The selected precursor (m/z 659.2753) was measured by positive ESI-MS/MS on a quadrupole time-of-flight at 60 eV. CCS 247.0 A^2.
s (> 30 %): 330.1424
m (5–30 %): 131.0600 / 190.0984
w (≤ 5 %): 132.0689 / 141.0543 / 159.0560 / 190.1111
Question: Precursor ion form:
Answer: [2M+H]+
Question: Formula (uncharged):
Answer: C18H17F2N3O
Question: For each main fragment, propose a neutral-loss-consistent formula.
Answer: 131.0600 C8H7N2+
Question: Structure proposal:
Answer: CC(c1c(F)cccc1F)N(C)C(=O)Cc1c[nH]c2ncccc12
